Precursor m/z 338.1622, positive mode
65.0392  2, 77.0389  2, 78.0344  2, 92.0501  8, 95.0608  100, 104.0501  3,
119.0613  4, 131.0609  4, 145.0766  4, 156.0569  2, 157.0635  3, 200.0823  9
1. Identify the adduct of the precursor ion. [M+H]+
2. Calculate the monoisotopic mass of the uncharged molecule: 337.1539
3. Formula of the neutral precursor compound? C18H19N5O2
4. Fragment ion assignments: 200.0823 C11H10N3O+; 95.0608 C5H7N2+; 92.0501 C6H6N+
5. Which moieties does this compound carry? amide; methoxy; pyridine; pyrazole
6. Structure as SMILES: COc1ccc(C)nc1NC(=O)c1ccc(-n2nc(C)cc2C)nc1
7. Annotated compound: 6-(3,5-dimethyl-1H-pyrazol-1-yl)-N-(3-methoxy-6-methylpyridin-2-yl)pyridine-3-carboxamide
8. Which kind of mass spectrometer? Bruker timsTOF Pro 2
9. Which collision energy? 60 eV
10. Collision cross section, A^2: 187.2
